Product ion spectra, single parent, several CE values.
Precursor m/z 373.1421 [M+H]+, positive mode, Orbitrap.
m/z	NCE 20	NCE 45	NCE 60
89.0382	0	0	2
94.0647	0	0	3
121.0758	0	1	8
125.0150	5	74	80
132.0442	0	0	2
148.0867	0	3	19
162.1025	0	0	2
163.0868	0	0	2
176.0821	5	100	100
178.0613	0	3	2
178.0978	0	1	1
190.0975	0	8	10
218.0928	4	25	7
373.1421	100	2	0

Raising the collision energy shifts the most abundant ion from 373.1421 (C19H22ClN4O2+) to 176.0821 (C9H10N3O+).
{"fragments": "218.0928 C11H12N3O2+; 176.0821 C9H10N3O+; 148.0867 C8H10N3+; 125.0150 C7H6Cl+", "formula": "C19H21ClN4O2", "smiles": "Cc1nc2cc(=O)[nH]n2c(C)c1CCC(=O)N(C)Cc1ccc(Cl)cc1"}
